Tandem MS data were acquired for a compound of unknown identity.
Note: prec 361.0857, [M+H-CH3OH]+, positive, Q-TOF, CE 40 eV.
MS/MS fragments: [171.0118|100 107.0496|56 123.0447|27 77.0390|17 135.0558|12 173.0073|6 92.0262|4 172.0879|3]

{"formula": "C18H20N2O6S", "smiles": "COC(=O)c1ccccc1NC(=O)CN(C)S(=O)(=O)c1ccc(OC)cc1", "name": "methyl 2-[2-(N-methyl-4-methoxybenzenesulfonamido)acetamido]benzoate"}
